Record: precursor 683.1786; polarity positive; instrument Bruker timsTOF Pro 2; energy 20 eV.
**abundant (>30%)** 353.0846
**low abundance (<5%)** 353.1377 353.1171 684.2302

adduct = [2M+Na]+
formula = C13H13F3N4O3
